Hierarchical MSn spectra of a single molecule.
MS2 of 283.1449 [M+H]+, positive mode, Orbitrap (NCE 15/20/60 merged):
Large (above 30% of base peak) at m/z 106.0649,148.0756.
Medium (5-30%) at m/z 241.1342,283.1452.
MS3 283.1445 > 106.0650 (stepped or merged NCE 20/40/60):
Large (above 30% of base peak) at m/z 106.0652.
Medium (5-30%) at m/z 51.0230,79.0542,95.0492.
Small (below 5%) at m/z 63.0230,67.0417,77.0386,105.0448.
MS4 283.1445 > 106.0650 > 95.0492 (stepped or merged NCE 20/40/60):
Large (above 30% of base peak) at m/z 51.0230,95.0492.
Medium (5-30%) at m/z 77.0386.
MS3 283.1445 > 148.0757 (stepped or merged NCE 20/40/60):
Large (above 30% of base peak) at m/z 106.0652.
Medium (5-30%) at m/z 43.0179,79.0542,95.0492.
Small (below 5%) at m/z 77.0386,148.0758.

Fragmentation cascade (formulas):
C17H19N2O2+ -(C10H11NO2)-> C7H8N+
C17H19N2O2+ -(C8H9NO)-> C9H10NO+
FORMULA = C17H18N2O2
CLASS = Benzenoids > Benzene and substituted derivatives > Diphenylmethanes
SMILES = CC(=O)Nc1ccc(Cc2ccc(NC(C)=O)cc2)cc1
